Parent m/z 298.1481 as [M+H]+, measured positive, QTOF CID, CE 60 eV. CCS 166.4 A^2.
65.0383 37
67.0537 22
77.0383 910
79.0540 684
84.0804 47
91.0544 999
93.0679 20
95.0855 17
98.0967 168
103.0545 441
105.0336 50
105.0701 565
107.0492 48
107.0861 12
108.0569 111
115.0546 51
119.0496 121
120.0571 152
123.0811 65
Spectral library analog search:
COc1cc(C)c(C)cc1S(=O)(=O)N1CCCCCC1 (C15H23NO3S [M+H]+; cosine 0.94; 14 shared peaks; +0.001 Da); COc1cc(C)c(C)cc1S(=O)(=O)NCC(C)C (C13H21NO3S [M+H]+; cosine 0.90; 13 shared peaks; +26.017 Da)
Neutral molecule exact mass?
297.1399
Molecular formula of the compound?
C15H23NO3S
Ion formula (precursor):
C15H24NO3S+
Annotated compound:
1-(2-methoxy-4,5-dimethylbenzenesulfonyl)-4-methylpiperidine
What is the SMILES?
COc1cc(C)c(C)cc1S(=O)(=O)N1CCC(C)CC1
